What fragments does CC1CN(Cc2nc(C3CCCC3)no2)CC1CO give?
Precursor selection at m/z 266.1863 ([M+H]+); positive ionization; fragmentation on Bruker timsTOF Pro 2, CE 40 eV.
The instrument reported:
<mz_values>128.107 98.097 85.065 110.097</mz_values>
<intensity_values>100 10 9 4</intensity_values>
